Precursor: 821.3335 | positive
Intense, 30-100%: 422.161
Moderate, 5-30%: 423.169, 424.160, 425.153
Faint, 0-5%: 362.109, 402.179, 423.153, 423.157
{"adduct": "[2M+Na]+", "neutral_mass": "399.1714", "formula": "C22H26ClN3O2", "rdbe": "11", "instrument": "Bruker timsTOF Pro 2", "collision_energy": "20 eV"}
